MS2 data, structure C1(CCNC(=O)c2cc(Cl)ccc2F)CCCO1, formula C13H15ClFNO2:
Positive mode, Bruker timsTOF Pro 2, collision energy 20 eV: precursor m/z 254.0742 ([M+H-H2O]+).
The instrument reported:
• 81.0688|15
• 143.0068|18
• 156.9854|100
• 157.9929|12
• 170.0150|22
• 186.0130|26
• 188.0055|6
• 254.0731|19
Ion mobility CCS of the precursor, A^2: 151.6
